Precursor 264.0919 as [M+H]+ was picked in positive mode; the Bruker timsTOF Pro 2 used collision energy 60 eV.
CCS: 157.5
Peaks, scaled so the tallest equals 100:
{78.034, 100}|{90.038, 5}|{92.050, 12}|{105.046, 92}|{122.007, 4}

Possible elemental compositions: C6H16F2N3O4P (-0.1 ppm), C11H13N5OS (+2.1 ppm), C6H8F3N9 (-3.2 ppm), C5H16Cl2FN7 (+6.8 ppm), C10H17NO5S (+7.1 ppm); 19 CHNOPSFCl formulas within 10 ppm
Assigned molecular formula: C11H13N5OS
Which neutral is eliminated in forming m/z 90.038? C8H6N4O
Contained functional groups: amide, thioether, pyridine
Structural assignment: CN(C)C(=O)CSc1n[nH]c(-c2ccccn2)n1
